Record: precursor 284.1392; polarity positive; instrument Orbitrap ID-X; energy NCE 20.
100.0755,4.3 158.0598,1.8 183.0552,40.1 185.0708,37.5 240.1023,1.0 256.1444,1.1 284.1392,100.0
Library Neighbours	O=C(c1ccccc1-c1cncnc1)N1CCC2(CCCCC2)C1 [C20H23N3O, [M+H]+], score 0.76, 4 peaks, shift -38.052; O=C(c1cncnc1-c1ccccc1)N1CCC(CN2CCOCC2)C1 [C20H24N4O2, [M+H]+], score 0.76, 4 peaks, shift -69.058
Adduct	[M+H]+
Candidate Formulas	C16H17N3O2 (-0.5 ppm), C8H19ClFN7O (-1.6 ppm), C9H17N9S (-3.0 ppm), C13H18FN3O3 (-4.6 ppm); 12 CHNOPSFCl formulas within 5 ppm
Formula	C16H17N3O2
Fragments	185.0708 C11H9N2O+, 183.0552 C11H7N2O+, 100.0755 C5H10NO+
Diagnostic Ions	100.0755 = methylene-morpholinium
Smiles	CC1CN(C(=O)c2cncnc2-c2ccccc2)CCO1
